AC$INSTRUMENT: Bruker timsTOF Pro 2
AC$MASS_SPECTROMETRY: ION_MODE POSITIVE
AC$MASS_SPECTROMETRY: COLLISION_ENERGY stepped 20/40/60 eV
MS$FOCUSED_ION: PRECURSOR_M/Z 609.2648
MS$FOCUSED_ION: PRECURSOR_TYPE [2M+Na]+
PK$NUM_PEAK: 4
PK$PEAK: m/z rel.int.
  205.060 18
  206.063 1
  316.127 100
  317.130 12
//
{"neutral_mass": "293.1376", "formula": "C14H19N3O4", "fragments": "316.127 C14H19N3NaO4+; 205.060 C10H9N2O3+", "smiles": "O=C(O)C1CCCCN1C(=O)CCc1nc(C2CC2)no1"}
